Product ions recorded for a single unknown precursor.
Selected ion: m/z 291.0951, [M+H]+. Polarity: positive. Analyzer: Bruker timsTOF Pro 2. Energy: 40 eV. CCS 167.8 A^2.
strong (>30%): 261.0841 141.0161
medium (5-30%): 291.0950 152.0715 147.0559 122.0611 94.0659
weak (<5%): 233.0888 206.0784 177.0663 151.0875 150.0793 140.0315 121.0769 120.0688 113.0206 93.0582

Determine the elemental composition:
C15H12F2N2O2
Compound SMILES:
c1(F)cc(C(=O)Nc2cnc3c(c2)COCC3)ccc1F
